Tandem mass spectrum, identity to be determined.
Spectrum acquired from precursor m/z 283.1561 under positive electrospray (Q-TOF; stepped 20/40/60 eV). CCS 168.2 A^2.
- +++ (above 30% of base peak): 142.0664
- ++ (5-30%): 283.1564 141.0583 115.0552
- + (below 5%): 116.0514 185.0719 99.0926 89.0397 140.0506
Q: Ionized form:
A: [M+H]+
Q: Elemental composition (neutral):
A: C16H18N4O
Q: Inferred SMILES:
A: CCCCc1nnc(NCc2cccc3cccnc23)o1
